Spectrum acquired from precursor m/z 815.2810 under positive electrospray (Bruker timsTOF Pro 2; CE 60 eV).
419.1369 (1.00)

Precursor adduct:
[2M+Na]+
Exact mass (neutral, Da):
396.1461
Formula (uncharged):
C20H20F4N2O2
